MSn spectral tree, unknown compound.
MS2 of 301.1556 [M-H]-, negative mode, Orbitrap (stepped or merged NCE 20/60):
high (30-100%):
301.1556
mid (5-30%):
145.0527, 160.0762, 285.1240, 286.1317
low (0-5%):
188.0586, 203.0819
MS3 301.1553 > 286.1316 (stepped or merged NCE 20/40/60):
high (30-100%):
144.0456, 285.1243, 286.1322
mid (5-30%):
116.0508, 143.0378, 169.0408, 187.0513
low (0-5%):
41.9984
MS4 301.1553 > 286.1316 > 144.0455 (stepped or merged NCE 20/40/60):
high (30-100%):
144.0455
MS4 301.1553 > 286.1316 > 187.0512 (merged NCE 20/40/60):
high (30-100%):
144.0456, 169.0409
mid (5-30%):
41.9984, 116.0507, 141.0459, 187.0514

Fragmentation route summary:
C17H21N2O3- -(CH3)-> C16H18N2O3- -(C7H12NO2)-> C9H6NO-
C17H21N2O3- -(CH3)-> C16H18N2O3- -(C6H11O)-> C10H7N2O2-
Which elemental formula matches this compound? C17H22N2O3
Suggested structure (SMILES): CC1(C)C(=O)Nc2ccc(C(=O)NC3CCC(O)CC3)cc21
